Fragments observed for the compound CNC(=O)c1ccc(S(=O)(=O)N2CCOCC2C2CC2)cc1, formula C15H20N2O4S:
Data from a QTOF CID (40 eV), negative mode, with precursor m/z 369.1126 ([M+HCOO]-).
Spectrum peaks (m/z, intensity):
323.1092/8 = C15H19N2O4S-;266.0862/100 = C13H16NO3S-;190.0544/55 = C7H12NO3S-;181.0079/3 = C7H5N2O2S-;175.0364/4;139.9933/43 = C6H4O2S-;123.0669/34
